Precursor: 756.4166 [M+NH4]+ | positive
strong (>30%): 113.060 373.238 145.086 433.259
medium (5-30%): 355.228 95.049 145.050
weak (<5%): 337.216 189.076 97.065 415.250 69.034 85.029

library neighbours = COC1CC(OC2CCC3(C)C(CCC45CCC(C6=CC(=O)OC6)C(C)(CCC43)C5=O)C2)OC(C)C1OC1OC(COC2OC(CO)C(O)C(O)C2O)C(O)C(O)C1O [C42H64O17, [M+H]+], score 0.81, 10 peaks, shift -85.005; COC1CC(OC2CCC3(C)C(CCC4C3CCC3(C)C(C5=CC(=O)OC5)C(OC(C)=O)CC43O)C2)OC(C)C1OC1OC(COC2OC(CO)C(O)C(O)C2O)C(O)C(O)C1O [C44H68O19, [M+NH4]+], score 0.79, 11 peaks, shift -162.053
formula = C38H58O14
np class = Terpenoids; Steroids
name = Urechitoxin
smiles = COC1CC(OC2CCC3(C)C(CCC4C3CCC3(C)C(C5=CC(=O)OC5)C(OC(C)=O)CC43O)C2)OC(C)C1OC1OC(CO)C(O)C(O)C1O
reported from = Pentalinon luteum, Nerium oleander
instrument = Orbitrap ID-X
collision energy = NCE 20
